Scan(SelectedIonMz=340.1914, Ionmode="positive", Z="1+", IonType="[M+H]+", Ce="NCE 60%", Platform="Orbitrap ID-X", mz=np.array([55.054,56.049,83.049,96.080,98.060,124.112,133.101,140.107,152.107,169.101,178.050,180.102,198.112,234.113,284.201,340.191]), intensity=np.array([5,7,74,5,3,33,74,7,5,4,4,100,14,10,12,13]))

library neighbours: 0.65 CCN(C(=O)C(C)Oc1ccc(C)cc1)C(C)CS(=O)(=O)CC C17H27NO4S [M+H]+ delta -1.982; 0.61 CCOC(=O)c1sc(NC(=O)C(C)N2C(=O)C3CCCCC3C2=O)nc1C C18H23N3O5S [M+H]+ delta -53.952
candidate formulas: C14H25N7OS (0.0 ppm), C13H27ClFN5O2 (+1.2 ppm), C12H27FN5O3P (+1.7 ppm), C21H25NO3 (+2.0 ppm), C19H27F2NS (+2.6 ppm); 16 CHNOPSFCl formulas within 5 ppm
formula: C21H25NO3
fragments: 284.201 C19H26NO+; 180.102 C10H14NO2+; 83.049 C5H7O+
rdbe: 10
name: 4-hydroxy-1,7,7-trimethyl-3-(2,4,6-trimethylphenyl)-6,8-dihydroquinoline-2,5-dione
smiles: Cc1cc(C)c(-c2c(O)c3c(n(C)c2=O)CC(C)(C)CC3=O)c(C)c1
